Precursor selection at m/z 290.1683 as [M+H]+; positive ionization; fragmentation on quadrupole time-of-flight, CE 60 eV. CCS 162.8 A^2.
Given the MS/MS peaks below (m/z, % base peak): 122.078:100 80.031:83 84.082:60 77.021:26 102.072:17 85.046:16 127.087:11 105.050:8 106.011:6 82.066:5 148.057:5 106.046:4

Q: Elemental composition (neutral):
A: C13H21F2N3O2
Q: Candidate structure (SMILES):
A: CC(=O)N1CCC(NC(=O)N2CCCC2C(F)F)CC1
